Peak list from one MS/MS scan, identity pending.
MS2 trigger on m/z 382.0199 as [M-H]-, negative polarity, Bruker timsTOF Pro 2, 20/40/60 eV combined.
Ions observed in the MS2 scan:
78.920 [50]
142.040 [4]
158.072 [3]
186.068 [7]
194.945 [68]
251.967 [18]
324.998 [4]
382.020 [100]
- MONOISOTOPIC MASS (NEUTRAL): 383.0269
- Proposed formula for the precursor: C18H13BrN3O2-
- Interpreted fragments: 251.967 C10H7BrNO2-; 194.945 C8H4BrO-; 186.068 C10H8N3O-; 142.040 C8H4N3-; 78.920 Br-
- Fragment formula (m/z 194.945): C8H4BrO-
- Which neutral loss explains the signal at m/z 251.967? C8H6N2
- Motif-indicating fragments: 78.920 = bromide
- what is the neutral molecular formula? C18H14BrN3O2
- Unsaturation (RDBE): 13
- Identify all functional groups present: amide, benzene ring, furan, imidazole, aryl bromide
- Which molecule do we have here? N-[(1H-1,3-benzodiazol-2-yl)methyl]-7-bromo-N-methyl-1-benzofuran-2-carboxamide
- Please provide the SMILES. CN(Cc1nc2ccccc2[nH]1)C(=O)c1cc2cccc(Br)c2o1
